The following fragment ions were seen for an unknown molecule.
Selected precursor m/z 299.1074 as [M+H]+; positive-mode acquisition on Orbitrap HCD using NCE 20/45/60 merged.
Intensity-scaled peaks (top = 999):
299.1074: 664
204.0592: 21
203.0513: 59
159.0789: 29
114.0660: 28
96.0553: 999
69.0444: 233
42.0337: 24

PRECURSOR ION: C14H15N6S+
FRAGMENTS: 203.0513 C10H9N3S+, 96.0553 C4H6N3+
FORMULA: C14H14N6S
RDBE: 11
GROUPS: thioether; pyridine; pyrimidine
SMILES: Cc1cc(SCc2cnn(C)n2)nc(-c2ccccn2)n1
